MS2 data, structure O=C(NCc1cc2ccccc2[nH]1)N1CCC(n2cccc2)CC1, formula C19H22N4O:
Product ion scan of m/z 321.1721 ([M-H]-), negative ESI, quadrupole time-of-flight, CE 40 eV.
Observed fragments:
116.051 100 C8H6N-
143.062 30 C9H7N2-
141.044 18
192.112 16
145.078 9 C9H9N2-
Collision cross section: 184.4
